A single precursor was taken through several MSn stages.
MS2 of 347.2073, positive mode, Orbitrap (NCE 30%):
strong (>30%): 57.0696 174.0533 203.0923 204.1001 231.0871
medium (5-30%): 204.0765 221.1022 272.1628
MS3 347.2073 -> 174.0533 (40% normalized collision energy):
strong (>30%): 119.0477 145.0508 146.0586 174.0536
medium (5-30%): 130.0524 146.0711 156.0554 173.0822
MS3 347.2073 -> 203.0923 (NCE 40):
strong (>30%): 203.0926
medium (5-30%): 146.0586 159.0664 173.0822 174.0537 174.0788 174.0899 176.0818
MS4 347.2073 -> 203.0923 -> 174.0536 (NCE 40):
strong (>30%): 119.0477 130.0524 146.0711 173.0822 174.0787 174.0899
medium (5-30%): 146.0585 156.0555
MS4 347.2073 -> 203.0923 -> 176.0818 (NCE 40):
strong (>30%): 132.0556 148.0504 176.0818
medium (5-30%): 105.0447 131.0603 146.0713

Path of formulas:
C18H27N4O3+ -(C10H21O2)-> C8H6N4O+
C18H27N4O3+ -(C8H16O2)-> C10H11N4O+ -(C2H5)-> C8H6N4O+
C18H27N4O3+ -(C8H16O2)-> C10H11N4O+ -(CHN)-> C9H10N3O+
adduct	[M+H]+
formula	C18H26N4O3
smiles	CCCCC(CC)C(=O)Nc1ccc(N2CCOCC2)c2nonc12
